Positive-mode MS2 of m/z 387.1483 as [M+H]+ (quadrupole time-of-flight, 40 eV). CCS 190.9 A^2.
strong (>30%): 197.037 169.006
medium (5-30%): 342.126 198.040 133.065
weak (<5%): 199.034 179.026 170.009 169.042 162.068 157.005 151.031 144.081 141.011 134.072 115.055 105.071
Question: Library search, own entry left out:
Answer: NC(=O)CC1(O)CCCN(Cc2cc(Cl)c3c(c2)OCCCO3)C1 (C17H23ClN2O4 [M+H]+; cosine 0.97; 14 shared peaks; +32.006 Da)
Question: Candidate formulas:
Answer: C21H23ClN2O3 (+3.4 ppm), C19H19FN4O4 (+5.2 ppm), C15H24F2O9 (+5.7 ppm), C16H26N4O3S2 (-9.3 ppm); 122 CHNOPSFCl formulas within 10 ppm
Question: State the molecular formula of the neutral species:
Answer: C21H23ClN2O3
Question: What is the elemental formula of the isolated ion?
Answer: C21H24ClN2O3+
Question: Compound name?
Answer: 1-[(9-chloro-3,4-dihydro-2H-1,5-benzodioxepin-7-yl)methyl]-2-methyl-1,2,3,4-tetrahydroquinoline-4-carboxamide
Question: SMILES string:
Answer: CC1CC(C(N)=O)c2ccccc2N1Cc1cc(Cl)c2c(c1)OCCCO2
